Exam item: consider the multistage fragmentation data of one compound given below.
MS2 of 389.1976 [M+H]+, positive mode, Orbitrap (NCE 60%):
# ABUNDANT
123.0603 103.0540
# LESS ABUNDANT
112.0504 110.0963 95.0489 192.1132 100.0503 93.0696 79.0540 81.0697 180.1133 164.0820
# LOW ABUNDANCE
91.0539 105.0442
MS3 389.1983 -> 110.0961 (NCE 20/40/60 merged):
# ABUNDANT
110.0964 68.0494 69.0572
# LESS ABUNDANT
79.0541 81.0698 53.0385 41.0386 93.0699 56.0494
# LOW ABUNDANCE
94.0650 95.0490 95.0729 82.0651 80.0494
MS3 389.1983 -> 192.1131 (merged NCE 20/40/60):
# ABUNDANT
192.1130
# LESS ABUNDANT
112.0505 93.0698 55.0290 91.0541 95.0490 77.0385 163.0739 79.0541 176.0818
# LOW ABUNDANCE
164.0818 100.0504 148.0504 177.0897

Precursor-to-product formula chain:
C20H26FN4O3+ -(C13H14FN3O3)-> C7H12N+
C20H26FN4O3+ -(C10H12FNO2)-> C10H14N3O+
Determine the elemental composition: C20H25FN4O3. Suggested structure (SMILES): Cn1c(C2C(C3CC3)CCN2C(=O)COCCc2cccc(F)c2)n[nH]c1=O.
